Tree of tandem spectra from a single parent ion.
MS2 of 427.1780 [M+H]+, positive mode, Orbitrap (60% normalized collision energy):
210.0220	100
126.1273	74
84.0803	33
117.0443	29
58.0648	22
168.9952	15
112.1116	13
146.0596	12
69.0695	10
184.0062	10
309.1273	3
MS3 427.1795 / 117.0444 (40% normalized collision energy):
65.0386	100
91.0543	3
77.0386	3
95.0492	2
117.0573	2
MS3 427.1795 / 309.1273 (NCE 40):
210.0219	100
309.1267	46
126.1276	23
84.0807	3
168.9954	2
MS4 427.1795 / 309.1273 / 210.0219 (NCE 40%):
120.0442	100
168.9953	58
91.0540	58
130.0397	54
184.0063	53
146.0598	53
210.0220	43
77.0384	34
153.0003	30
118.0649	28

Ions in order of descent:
C22H27N4O3S+, minus C15H22N2O3S gives C7H5N2+
FORMULA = C22H26N4O3S
SMILES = c1ccccc1-c1noc(-c2ccccc2S(=O)(=O)NCCN2CCC(C)CC2)n1
NAME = N-[2-(4-METHYLPIPERIDIN-1-YL)ETHYL]-2-(3-PHENYL-1,2,4-OXADIAZOL-5-YL)BENZENE-1-SULFONAMIDE
